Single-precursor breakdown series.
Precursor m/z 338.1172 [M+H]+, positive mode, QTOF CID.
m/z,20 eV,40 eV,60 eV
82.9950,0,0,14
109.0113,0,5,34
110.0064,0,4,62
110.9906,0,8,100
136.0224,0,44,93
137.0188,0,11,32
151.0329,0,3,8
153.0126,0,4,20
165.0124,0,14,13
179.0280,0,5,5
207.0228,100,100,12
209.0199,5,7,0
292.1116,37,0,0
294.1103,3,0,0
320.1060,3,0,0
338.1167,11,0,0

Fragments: 292.1116 C14H18N3O2S+; 207.0228 C9H7N2O2S+; 165.0124 C7H5N2OS+; 153.0126 C6H5N2OS+; 137.0188 C6H5N2S+; 82.9950 C4H3S+
Formula: C15H19N3O4S
Smiles: CC(C)(C)C(NC(=O)CCc1nnc(-c2ccsc2)o1)C(=O)O
